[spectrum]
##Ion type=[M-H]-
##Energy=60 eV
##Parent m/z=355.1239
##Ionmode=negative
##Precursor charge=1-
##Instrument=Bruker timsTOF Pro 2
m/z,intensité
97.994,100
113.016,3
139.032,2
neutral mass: 356.1307
candidate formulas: C11H20N10S2 (-0.6 ppm), C18H20N4O2S (+1.3 ppm), C14H22F2O8 (+8.1 ppm); 83 CHNOPSFCl formulas within 10 ppm
formula: C18H20N4O2S
fragments: 113.016 C4H5N2S-, 97.994 C3H2N2S-
smiles: O=C(CSc1nccn1C1CC1)Nc1cccc(C(=O)NC2CC2)c1
